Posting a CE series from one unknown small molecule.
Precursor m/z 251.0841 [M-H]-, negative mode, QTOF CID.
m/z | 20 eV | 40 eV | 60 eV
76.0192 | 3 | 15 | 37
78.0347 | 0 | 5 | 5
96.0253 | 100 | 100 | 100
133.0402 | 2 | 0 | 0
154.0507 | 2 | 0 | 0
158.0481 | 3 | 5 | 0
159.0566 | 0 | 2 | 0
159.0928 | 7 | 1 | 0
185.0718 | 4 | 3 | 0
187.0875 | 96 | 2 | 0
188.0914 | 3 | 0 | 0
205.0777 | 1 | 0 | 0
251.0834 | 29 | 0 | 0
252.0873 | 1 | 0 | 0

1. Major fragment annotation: 187.0875 C11H11N2O-, 96.0253 C5H3FN-, 76.0192 C5H2N-
2. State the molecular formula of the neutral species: C12H13FN2O3
3. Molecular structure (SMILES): C1(C(=O)O)CCCCN1C(=O)c1ccncc1F
4. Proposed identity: 1-(3-fluoropyridine-4-carbonyl)piperidine-2-carboxylic acid
